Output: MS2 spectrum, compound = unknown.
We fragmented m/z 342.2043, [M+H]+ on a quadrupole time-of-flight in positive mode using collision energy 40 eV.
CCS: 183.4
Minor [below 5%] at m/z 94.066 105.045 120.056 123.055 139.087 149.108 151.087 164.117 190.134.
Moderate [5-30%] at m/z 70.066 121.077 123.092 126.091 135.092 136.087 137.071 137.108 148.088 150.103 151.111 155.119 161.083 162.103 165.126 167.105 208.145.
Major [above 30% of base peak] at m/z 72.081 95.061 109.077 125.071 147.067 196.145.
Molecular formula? C17H23N7O
What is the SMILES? CCN1CCOC(CNc2nc(C)cc(C#N)n2)C1c1cnn(C)c1
